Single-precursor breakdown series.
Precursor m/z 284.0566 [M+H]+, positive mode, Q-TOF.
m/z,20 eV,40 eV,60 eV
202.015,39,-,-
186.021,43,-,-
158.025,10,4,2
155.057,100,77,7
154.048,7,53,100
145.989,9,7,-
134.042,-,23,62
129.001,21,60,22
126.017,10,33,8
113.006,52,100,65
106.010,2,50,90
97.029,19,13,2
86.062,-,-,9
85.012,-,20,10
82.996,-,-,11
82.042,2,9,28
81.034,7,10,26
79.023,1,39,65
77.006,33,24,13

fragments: 202.015 C5H7F3NO2S+; 186.021 C5H7F3NOS+; 154.048 C5H7F3NO+; 126.017 C3H3F3NO+; 106.010 C3H2F2NO+; 82.042 C5H6O+; 81.034 C5H5O+; 79.023 C2H7OS+
formula: C10H12F3NO3S
smiles: Cc1occc1S(=O)C(C)C(=O)NCC(F)(F)F
